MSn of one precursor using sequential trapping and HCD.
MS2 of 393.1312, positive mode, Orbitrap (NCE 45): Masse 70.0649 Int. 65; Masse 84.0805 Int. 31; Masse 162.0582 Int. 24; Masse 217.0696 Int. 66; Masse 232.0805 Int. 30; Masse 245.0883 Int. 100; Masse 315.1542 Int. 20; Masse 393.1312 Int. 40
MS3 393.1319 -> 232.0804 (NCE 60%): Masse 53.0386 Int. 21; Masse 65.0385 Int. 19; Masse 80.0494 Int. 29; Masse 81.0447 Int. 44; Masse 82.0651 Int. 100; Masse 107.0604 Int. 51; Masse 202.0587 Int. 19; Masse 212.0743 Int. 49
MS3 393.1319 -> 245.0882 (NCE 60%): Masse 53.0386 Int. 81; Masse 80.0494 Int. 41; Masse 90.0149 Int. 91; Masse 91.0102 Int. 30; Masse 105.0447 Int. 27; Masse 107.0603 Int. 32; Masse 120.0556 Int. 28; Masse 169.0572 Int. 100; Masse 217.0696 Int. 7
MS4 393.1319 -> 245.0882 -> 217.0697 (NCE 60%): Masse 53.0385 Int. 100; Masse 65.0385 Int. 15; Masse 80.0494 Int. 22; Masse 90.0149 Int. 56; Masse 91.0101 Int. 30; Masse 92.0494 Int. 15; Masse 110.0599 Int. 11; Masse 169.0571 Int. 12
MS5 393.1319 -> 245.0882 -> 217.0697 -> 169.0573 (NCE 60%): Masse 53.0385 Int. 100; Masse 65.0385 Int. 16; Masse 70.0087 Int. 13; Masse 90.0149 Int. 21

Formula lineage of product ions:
C14H20F3N6O2S+ -(C6H11NO2S)-> C8H9F3N5+
- Identify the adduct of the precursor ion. [M+H]+
- Predicted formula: C14H19F3N6O2S
- SMILES: Cc1c(NCC2CCCN2S(C)(=O)=O)nn2c(C(F)(F)F)nnc2c1C
